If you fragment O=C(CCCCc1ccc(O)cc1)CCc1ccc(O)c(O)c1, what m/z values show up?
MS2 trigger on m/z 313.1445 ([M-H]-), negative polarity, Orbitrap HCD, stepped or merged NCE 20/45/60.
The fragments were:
strong (>30%): 122.037 [C7H6O2-] 207.102 [C12H15O3-] 313.142 [C19H21O4-]
medium (5-30%): 93.034 [C6H5O-] 108.021 [C6H4O2-] 121.029 [C7H5O2-] 191.107 [C12H15O2-]
weak (<5%): 106.042 [C7H6O-] 137.061 [C8H9O2-] 219.102 [C13H15O3-]
